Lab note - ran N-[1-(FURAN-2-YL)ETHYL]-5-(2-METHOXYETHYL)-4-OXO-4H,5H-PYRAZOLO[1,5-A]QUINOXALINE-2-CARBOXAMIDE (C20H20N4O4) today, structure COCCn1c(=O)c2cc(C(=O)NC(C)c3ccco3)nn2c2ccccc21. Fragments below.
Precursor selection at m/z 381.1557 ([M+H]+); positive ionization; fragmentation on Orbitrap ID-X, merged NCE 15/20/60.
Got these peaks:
(65.0384,0.03) (C5H5+)
(67.0540,0.18) (C5H7+)
(95.0487,1.00) (C6H7O+)
(156.0553,0.06) (C9H6N3+)
(212.0454,0.04) (C11H6N3O2+)
(230.0558,0.14)
(255.0874,0.03) (C13H11N4O2+)
(270.0874,0.18) (C14H12N3O3+)
(287.1137,0.51) (C14H15N4O3+)
(288.0979,0.42)
(303.1490,0.04)
(313.1293,0.19) (C16H17N4O3+)
(381.1551,0.02) (C20H21N4O4+)
